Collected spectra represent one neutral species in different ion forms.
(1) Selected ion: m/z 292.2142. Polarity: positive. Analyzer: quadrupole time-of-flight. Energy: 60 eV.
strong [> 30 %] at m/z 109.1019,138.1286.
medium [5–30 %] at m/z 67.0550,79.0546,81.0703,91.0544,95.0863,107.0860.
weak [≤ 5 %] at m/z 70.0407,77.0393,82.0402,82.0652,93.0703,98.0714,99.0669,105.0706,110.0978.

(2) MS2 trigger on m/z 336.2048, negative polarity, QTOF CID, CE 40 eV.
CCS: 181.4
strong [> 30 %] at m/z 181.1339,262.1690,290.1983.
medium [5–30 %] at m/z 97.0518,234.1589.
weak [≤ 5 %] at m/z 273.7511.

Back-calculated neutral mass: 291.2069 from 292.2142 as [M+H]+, 291.2066 from 336.2048 as [M+HCOO]-.
{"formula": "C15H25N5O", "fragments": "from the [M+H]+ precursor, 138.1286 C9H16N+, 109.1019 C8H13+, 81.0703 C6H9+, 79.0546 C6H7+, 67.0550 C5H7+", "smiles": "CCn1nncc1CNC(=O)C1NCCC2CCCCC21"}
